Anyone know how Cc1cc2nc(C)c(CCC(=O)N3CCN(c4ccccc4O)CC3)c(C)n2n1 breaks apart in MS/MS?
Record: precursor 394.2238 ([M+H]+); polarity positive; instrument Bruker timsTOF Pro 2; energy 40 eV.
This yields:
136.076:19[C8H10NO+] 174.103:100[C10H12N3+] 176.119:4[C10H14N3+] 179.119:46[C10H15N2O+] 216.115:30[C12H14N3O+] 218.130:30[C12H16N3O+] 376.214:9[C22H26N5O+] 394.224:11[C22H28N5O2+]
Ion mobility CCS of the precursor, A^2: 198.7
